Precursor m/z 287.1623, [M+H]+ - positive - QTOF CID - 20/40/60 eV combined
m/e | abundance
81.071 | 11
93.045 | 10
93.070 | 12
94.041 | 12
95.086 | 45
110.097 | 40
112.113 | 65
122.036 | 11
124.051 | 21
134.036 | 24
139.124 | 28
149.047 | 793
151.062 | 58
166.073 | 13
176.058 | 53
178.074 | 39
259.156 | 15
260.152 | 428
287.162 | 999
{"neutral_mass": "286.1542", "precursor_ion": "C14H19N6O+", "fragments": "178.074 C7H8N5O+, 176.058 C7H6N5O+, 112.113 C7H14N+, 110.097 C7H12N+, 95.086 C7H11+", "formula": "C14H18N6O", "rdbe": "9", "groups": "amide; pyrrolidine; pyrazole", "smiles": "Cn1ncc(C(=O)N2CC3CCCC3C2)c1-n1cnnc1"}
